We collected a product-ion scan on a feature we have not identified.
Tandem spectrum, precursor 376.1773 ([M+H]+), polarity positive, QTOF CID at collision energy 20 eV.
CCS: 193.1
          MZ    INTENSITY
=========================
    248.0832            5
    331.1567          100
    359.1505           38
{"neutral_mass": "375.1695", "neutral_losses": "H3N (ammonia) to 359.1505; CH3NO (formamide (or NH3 + CO)) to 331.1567", "formula": "C21H21N5O2", "smiles": "c1ccc(-c2nc(C(=O)N3CCCCC3C(N)=O)nn2-c2ccccc2)cc1"}
